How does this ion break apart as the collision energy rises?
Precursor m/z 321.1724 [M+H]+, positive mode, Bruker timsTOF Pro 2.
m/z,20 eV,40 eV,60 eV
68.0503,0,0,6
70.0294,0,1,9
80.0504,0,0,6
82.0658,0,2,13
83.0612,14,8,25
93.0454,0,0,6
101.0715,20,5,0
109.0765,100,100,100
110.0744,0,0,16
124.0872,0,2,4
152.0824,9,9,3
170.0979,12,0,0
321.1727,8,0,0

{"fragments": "170.0979 C9H13FNO+; 109.0765 C6H9N2+; 101.0715 C4H9N2O+; 83.0612 C4H7N2+", "formula": "C16H21FN4O2", "smiles": "CC(CNC(=O)NC(C)c1cnn(C)c1)Oc1cccc(F)c1"}
